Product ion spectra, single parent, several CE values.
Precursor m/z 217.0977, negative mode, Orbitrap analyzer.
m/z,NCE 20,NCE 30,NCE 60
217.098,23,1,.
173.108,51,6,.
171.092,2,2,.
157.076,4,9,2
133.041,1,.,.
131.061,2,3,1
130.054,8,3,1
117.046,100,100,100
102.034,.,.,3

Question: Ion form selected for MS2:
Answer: [M-H]-
Question: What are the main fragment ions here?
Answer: 173.108 C11H13N2-, 117.046 C7H5N2-
Question: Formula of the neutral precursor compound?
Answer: C12H14N2O2
Question: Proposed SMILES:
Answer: CC(C)C(C(=O)O)n1cnc2ccccc21
